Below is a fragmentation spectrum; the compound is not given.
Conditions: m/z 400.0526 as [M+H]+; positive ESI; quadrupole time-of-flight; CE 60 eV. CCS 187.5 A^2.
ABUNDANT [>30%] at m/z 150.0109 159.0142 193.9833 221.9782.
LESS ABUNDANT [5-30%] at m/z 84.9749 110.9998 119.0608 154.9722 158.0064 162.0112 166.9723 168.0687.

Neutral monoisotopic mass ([M+H]+): 400.0526 - 1.0073 = 399.0453 Da
A 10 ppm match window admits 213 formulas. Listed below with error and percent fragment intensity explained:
C12H14ClN9OS2 +0.5 ppm, 100%
C11H14N9O2PS2 +0.9 ppm, 100%
C17H13N5O3S2 -1.6 ppm, 100%
C19H14ClN3O3S +2.2 ppm, 100%
Equally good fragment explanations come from C19H14ClN3O3S and C17H13N5O3S2. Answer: C19H14ClN3O3S, with +2.2 ppm error and RDBE 14.
The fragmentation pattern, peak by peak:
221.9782 C10H5ClNOS+, loss of C9H10N2O2
193.9833 C9H5ClNS+, loss of C10H10N2O3
159.0142 C9H5NS+, loss of C10H10ClN2O3
158.0064 C9H4NS+, loss of C10H11ClN2O3
119.0608 C7H7N2+, loss of C12H8ClNO3S
110.9998 C6H4Cl+, loss of C13H11N3O3S
The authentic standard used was 2-(3-chlorophenyl)-N-[2-(2-oxo-1,3-oxazolidin-3-yl)phenyl]-1,3-thiazole-4-carboxamide, C19H14ClN3O3S, SMILES O=C(Nc1ccccc1N1CCOC1=O)c1csc(-c2cccc(Cl)c2)n1.
